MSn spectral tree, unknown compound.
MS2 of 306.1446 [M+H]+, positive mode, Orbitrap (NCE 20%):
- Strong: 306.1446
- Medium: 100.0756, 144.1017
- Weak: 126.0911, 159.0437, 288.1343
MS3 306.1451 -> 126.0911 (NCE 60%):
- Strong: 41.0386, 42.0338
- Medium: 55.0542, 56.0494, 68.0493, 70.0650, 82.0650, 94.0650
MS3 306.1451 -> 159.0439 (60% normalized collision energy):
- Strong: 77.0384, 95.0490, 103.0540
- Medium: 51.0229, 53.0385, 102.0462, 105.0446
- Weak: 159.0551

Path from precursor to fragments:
C15H20N3O4+ -(C8H8N2O3)-> C7H12NO+
C15H20N3O4+ -(C5H13N3O2)-> C10H7O2+
Formula	C15H19N3O4
Smiles	c1(-c2ccc(OCC(O)CN3CCOCC3)cc2)nnco1
